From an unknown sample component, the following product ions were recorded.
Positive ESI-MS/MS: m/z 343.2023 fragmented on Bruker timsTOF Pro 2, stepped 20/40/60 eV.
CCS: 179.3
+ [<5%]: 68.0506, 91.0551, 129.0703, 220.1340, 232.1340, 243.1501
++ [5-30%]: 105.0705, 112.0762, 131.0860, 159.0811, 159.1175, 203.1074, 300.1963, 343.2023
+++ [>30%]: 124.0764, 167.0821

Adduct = [M+H]+
Neutral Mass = 342.1943
Precursor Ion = C20H27N2O3+
Fragments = 203.1074 C13H15O2+, 167.0821 C8H11N2O2+, 159.1175 C12H15+, 124.0764 C7H10NO+, 105.0705 C8H9+
Diagnostic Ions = 91.0551 = benzyl/tropylium
Formula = C20H26N2O3
Rdbe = 9
Groups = amide; benzene ring
Smiles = Cc1ccc(C2OCCCC2C(=O)NCc2c(C)noc2CC)cc1
